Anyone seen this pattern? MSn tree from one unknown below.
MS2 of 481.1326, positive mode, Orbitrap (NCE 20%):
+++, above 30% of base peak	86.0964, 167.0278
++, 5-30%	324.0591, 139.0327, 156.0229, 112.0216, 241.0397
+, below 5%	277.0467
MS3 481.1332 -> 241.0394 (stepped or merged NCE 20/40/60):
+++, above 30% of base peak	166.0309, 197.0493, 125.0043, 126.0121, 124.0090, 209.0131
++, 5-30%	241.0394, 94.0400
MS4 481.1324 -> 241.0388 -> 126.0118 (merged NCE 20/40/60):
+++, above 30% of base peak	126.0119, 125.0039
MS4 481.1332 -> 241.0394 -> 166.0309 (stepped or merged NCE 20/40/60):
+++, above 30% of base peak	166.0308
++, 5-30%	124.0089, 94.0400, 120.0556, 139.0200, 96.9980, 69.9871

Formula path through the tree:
C19H25N6O5S2+ -(C11H16N2O2S)-> C8H9N4O3S+ -(C4H5NO3)-> C4H4N3S+
By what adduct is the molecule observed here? [M]+. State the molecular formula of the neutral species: C19H25N6O5S2+. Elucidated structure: CON=C(C(=O)NC1C(=O)N2C(C(=O)O)=C(C[N+]3(C)CCCC3)CSC12)c1csc(N)n1. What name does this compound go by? cefepime.
